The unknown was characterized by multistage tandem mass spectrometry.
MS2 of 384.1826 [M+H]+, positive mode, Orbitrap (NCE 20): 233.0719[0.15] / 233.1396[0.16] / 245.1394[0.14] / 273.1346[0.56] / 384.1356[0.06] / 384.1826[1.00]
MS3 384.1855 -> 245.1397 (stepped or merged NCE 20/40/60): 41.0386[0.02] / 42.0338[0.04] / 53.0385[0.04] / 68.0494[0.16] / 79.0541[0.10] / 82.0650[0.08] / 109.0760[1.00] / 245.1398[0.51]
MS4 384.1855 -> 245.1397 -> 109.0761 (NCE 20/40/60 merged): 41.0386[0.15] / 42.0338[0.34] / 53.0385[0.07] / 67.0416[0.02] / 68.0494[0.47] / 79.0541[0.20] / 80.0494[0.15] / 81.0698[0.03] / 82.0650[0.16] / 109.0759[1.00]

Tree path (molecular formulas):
C20H23FN5O2+ -(C7H6FNO)-> C13H17N4O+ -(C7H8N2O)-> C6H9N2+
- What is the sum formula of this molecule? C20H22FN5O2
- Identify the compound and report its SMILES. CCCc1cc(=O)n(CC(=O)Nc2cccc(F)c2)c(-n2nc(C)cc2C)n1
